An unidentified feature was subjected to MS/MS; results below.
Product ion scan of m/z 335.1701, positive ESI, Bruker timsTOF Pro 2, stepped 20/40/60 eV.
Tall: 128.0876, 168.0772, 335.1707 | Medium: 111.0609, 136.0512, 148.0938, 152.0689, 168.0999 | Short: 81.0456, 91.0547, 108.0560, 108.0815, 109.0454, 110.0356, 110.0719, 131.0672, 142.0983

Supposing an [M+H]+ ion, M works out to 335.1701 - 1.0073 = 334.1628 Da.
Elemental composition C14H21F3N4O2 (+3.5 ppm, RDBE 5), picked from 35 formulas within 10 ppm.
Breaking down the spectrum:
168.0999 C7H13F3N+, loss of C7H9N3O2
168.0772 C7H10N3O2+, loss of C7H12F3N
152.0689 C6H9F3N+, loss of C8H13N3O2
148.0938 C7H12F2N+, loss of C7H10FN3O2
131.0672 C7H9F2+, loss of C7H13FN4O2
128.0876 C7H11FN+, loss of C7H11F2N3O2
111.0609 C7H8F+, loss of C7H14F2N4O2
Rough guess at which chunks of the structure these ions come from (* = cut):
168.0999 *N1CCC(C(F)(F)F)C1(C)C
168.0772 *C(=O)Nc1ccn(CCOC)n1
We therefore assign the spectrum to O(C)CCn1ccc(NC(=O)N2CCC(C(F)(F)F)C2(C)C)n1, a compound of formula C14H21F3N4O2.
